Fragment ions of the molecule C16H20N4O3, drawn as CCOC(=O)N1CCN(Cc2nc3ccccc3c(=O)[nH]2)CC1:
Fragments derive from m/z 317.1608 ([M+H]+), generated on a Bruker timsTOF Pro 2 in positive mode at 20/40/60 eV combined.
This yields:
peak(70.065, 0.06) C4H8N+; peak(97.076, 0.19) C5H9N2+; peak(99.092, 0.13) C5H11N2+; peak(142.075, 0.04) C6H10N2O2+; peak(143.082, 0.20) C6H11N2O2+; peak(171.113, 1.00) C8H15N2O2+; peak(271.120, 0.04) C14H15N4O2+; peak(317.161, 0.48) C16H21N4O3+.
